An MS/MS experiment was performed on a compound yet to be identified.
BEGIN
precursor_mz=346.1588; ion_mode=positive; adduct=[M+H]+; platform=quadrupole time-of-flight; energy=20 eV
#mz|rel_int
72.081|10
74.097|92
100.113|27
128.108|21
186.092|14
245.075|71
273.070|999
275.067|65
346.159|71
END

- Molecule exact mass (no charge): 345.1511
- Parent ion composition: C18H24N3O2S+
- Note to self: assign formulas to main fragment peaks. 273.070 C14H13N2O2S+; 245.075 C13H13N2OS+; 74.097 C4H12N+
- m/z 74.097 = C4H12N+
- Which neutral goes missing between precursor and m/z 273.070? C4H11N
- Chemical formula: C18H23N3O2S
- RDBE: 9
- Which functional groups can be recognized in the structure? amide; thioether; benzene ring; pyrimidine
- Structure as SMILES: Cc1c(-c2ccccc2)[nH]c(SC(C)C(=O)N(C)C(C)C)nc1=O
- Record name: N-methyl-2-[(5-methyl-4-oxo-6-phenyl-1,4-dihydropyrimidin-2-yl)sulfanyl]-N-(propan-2-yl)propanamide
